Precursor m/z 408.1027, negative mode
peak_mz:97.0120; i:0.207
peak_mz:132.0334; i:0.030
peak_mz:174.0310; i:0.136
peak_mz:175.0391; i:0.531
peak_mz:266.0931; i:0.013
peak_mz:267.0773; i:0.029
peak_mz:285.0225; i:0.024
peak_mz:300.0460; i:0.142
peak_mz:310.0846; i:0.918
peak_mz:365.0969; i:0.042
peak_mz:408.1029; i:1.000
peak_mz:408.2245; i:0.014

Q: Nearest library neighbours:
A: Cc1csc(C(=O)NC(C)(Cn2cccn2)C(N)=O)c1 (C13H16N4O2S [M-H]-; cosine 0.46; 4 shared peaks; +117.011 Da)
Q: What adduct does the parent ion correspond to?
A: [M-H]-
Q: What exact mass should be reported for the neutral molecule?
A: 409.1096
Q: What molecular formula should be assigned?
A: C21H19N3O4S
Q: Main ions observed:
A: 310.0846 C16H12N3O4-; 300.0460 C14H10N3O3S-; 97.0120 C5H5S-
Q: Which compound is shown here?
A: benzyl 7-methyl-5-(5-methylthiophen-2-yl)-2,4-dioxo-1H,2H,3H,4H,5H,8H-pyrido[2,3-d]pyrimidine-6-carboxylate
Q: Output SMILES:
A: c12c([nH]c(=O)[nH]c1=O)NC(C)=C(C(=O)OCc1ccccc1)C2c1ccc(C)s1
Q: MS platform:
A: Bruker timsTOF Pro 2
Q: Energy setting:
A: 20/40/60 eV combined
Q: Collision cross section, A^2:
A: 195.0
